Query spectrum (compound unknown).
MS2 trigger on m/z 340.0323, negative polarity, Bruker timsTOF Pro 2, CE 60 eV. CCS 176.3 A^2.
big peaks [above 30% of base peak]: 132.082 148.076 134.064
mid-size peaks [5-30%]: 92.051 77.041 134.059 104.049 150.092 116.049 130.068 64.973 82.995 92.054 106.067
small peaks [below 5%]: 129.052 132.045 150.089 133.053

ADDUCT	[M-H]-
NEUTRAL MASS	341.0392
FRAGMENTS	150.092 C9H12NO-; 148.076 C9H10NO-; 134.059 C8H8NO-; 132.082 C9H10N-; 116.049 C8H6N-; 104.049 C7H6N-; 92.051 C6H6N-; 77.041 C6H5-
FORMULA	C14H15NO5S2
RDBE	8
SMILES	CC(O)CN(c1ccccc1)S(=O)(=O)c1cc(C(=O)O)cs1
